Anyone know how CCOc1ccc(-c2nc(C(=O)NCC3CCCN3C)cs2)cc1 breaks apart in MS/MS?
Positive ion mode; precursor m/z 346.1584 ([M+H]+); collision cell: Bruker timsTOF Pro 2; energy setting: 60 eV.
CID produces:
Small peaks (<5%)	149.0069	178.0332 [C9H8NOS+]
Mid-size peaks (5-30%)	82.0662 [C5H8N+]	84.0816 [C5H10N+]	96.0814 [C6H10N+]	119.0372	125.0062	147.0686	153.0377	160.0766	176.0170 [C9H6NOS+]	204.0486 [C11H10NOS+]	232.0434 [C12H10NO2S+]
Big peaks (>30%)	70.0661 [C4H8N+]	98.0971 [C6H12N+]	132.0451
CCS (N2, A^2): 192.2
